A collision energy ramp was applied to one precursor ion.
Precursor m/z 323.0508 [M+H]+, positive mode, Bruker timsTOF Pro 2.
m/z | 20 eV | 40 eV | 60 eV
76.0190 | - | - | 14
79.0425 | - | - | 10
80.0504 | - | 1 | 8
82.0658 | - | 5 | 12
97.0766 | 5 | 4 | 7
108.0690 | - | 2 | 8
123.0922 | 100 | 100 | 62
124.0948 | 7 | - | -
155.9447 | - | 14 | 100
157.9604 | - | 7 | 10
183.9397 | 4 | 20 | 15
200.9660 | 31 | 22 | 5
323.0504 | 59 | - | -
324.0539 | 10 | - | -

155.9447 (C5H3BrN+) becomes the base peak at high energy, while 123.0922 (C7H11N2+) holds that role at low energy.
Write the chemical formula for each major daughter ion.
200.9660 C6H6BrN2O+, 183.9397 C6H3BrNO+, 157.9604 C5H5BrN+, 155.9447 C5H3BrN+, 123.0922 C7H11N2+, 76.0190 C5H2N+
Best-fit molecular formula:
C13H15BrN4O
Report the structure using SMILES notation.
Cc1c(C(C)NC(=O)c2cncc(Br)c2)cnn1C
Q: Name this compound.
5-bromo-N-[1-(1,5-dimethyl-1H-pyrazol-4-yl)ethyl]pyridine-3-carboxamide
